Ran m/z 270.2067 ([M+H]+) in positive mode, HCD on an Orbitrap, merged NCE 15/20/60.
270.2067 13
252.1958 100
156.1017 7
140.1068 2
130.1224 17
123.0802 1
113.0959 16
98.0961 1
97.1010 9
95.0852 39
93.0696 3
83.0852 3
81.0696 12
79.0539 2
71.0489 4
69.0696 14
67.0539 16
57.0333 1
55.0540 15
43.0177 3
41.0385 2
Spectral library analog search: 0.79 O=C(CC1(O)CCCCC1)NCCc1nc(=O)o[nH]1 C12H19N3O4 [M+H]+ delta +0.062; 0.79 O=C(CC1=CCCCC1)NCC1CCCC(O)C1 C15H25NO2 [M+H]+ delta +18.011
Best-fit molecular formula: C15H27NO3
Exercise: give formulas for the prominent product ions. 252.1958 C15H26NO2+; 130.1224 C7H16NO+; 113.0959 C7H13O+; 95.0852 C7H11+; 81.0696 C6H9+; 69.0696 C5H9+; 67.0539 C5H7+; 55.0540 C4H7+
Contained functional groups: amide, alcohol
Top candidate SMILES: CC(NC(=O)CC1(O)CCCCC1)C1CCOCC1
